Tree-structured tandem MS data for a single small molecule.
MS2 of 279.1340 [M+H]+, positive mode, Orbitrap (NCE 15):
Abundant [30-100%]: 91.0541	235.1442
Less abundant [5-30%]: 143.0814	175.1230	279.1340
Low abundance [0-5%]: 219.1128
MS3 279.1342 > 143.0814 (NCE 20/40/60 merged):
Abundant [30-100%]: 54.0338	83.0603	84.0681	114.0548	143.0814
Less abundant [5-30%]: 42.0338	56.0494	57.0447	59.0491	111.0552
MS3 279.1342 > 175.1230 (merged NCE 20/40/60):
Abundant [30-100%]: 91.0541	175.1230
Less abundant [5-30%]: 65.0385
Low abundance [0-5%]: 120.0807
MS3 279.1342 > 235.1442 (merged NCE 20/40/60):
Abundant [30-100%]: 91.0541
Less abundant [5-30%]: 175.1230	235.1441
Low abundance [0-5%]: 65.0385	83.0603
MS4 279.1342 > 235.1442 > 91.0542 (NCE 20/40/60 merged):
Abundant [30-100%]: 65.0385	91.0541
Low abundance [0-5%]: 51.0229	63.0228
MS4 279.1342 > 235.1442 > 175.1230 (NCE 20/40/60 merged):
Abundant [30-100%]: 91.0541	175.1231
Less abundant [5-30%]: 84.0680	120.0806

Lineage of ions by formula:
C14H19N2O4+ -(C8H8O2)-> C6H11N2O2+
C14H19N2O4+ -(C3H4O4)-> C11H15N2+
C14H19N2O4+ -(CO2)-> C13H19N2O2+ -(C6H12N2O2)-> C7H7+
C14H19N2O4+ -(CO2)-> C13H19N2O2+ -(C2H4O2)-> C11H15N2+
{"formula": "C14H18N2O4", "smiles": "COC(=O)C1CNCCN1C(=O)OCc1ccccc1"}
